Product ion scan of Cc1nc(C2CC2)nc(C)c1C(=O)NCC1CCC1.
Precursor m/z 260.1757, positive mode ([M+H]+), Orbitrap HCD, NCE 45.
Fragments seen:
67.018	10	C4H3O+
80.049	7	C5H6N+
108.044	57
147.092	9	C9H11N2+
175.087	100	C10H11N2O+
